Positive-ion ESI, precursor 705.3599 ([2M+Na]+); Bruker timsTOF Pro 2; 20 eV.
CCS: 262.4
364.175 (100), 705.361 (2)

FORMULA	C18H23N5O2
